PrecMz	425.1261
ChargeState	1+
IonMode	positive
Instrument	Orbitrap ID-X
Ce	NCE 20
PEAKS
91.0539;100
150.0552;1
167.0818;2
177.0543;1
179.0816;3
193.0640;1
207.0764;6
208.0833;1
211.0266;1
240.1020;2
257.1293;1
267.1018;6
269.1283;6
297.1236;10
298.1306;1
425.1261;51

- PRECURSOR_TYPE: [M+H]+
- Mass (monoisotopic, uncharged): 424.1190
- What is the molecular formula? C23H21ClN2O4
- Structurally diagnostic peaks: 91.0539 = benzyl/tropylium
- Structure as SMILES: COc1cccc(C=NNC(=O)COc2ccc(Cl)cc2)c1OCc1ccccc1
